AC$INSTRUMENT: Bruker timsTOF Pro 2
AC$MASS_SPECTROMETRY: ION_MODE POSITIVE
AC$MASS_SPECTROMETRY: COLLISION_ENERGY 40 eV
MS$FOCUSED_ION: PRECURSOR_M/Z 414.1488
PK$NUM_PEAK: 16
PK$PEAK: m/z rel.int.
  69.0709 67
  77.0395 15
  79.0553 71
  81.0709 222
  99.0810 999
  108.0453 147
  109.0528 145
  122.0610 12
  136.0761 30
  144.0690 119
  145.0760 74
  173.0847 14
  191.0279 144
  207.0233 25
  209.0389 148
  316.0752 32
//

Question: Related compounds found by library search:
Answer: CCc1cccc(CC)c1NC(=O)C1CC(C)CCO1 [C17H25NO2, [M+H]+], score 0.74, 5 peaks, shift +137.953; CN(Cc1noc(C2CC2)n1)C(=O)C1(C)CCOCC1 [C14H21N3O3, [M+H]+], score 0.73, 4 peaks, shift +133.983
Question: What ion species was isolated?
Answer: [M+H]+
Question: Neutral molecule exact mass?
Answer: 413.1409
Question: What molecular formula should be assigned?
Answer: C21H23N3O4S
Question: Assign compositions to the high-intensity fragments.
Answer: 108.0453 C6H6NO+; 99.0810 C6H11O+; 81.0709 C6H9+
Question: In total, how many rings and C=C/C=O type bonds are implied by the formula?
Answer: 12
Question: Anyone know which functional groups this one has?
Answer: aniline nitrogen, sulfonamide, benzene ring, pyrazole
Question: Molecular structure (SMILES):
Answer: O=S(=O)(Nc1ccc(OCC2CCOCC2)cc1)c1cnn(-c2ccccc2)c1
